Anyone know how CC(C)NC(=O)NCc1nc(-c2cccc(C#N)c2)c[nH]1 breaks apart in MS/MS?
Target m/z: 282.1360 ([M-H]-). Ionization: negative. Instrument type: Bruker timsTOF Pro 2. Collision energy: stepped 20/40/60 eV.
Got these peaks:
- above 30% of base peak: 197.0835 [C11H9N4-]
- 5-30%: 168.0568 [C10H6N3-], 181.0646
- below 5%: 141.0460 [C9H5N2-]
Collision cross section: 170.1
